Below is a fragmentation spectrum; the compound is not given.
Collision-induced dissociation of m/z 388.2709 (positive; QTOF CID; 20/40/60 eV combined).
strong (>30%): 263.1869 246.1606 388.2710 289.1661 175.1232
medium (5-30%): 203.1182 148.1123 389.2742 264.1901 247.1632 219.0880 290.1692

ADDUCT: [M+H]+
FORMULA: C21H33N5O2
SMILES: CC1CCCN(c2cc(C(=O)NCCNC(=O)NC3CCCCC3)ccn2)C1
NAME: N-{2-[(cyclohexylcarbamoyl)amino]ethyl}-2-(3-methylpiperidin-1-yl)pyridine-4-carboxamide
